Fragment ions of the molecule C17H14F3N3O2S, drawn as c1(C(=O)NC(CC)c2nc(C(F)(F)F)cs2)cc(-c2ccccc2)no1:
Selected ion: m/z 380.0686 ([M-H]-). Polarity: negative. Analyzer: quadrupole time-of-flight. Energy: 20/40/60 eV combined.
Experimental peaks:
    (81.9763 | 25)
    (124.9676 | 23)
    (131.9719 | 11) [C4F2NS-]
    (151.9787 | 68) [C4HF3NS-]
    (192.0101 | 16) [C7H5F3NS-]
    (233.0366 | 12)
    (235.0162 | 100) [C8H6F3N2OS-]
    (380.0695 | 38) [C17H13F3N3O2S-]
Collision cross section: 190.8
